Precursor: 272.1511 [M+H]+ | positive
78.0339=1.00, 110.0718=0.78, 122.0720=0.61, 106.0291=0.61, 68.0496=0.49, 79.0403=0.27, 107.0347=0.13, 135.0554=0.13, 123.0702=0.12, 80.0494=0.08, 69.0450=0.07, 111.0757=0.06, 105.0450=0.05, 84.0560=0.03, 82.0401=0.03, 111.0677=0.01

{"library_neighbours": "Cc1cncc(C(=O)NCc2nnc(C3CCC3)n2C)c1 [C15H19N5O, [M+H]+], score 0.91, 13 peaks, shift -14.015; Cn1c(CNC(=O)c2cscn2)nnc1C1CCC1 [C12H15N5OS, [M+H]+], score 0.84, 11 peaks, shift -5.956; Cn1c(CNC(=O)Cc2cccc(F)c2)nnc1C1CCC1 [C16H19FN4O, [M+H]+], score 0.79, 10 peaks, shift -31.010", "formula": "C14H17N5O", "smiles": "Cn1c(CNC(=O)c2ccncc2)nnc1C1CCC1", "name": "N-[(5-cyclobutyl-4-methyl-4H-1,2,4-triazol-3-yl)methyl]pyridine-4-carboxamide", "instrument": "Bruker timsTOF Pro 2", "collision_energy": "60 eV", "ccs": "167.7"}
